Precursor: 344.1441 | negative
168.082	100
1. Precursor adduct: [M-H]-
2. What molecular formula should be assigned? C18H23N3O2S
3. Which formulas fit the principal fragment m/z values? 168.082 C12H10N-
4. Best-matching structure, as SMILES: O=S(=O)(N1CC=C(c2c[nH]c3ccccc23)CC1)N1CCCCC1
5. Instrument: Bruker timsTOF Pro 2
6. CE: 20 eV
7. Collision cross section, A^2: 181.3
